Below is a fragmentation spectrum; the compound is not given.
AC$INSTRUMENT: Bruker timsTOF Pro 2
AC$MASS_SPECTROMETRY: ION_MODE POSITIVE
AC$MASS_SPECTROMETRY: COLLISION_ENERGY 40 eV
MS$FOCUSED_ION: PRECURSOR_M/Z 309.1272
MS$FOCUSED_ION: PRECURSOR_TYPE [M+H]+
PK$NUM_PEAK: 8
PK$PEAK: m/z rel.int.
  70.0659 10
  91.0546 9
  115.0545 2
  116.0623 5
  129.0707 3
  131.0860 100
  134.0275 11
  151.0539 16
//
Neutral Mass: 308.1195
Precursor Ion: C15H21N2O3S+
Fragments: 151.0539 C4H11N2O2S+, 134.0275 C4H8NO2S+, 131.0860 C10H11+, 116.0623 C9H8+, 91.0546 C7H7+, 70.0659 C4H8N+
Diagnostic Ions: 91.0546 = benzyl/tropylium, 70.0659 = pyrrolinium (proline/pyrrolidine immonium)
Formula: C15H20N2O3S
Rdbe: 7
Groups: amide, sulfonamide, benzene ring, pyrrolidine
Smiles: NS(=O)(=O)C1CCN(C(=O)Cc2ccc3c(c2)CCC3)C1
